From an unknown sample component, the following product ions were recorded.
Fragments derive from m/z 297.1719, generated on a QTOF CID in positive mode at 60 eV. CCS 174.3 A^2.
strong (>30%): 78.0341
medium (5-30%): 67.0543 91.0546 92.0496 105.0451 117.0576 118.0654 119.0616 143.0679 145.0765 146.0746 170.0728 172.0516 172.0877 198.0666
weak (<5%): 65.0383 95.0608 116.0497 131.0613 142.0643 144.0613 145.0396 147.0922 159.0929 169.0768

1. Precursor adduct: [M+H]+
2. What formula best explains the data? C17H20N4O
3. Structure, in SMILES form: CC(C)c1c(C(=O)NC2CC=CC2)cnn1-c1ccccn1
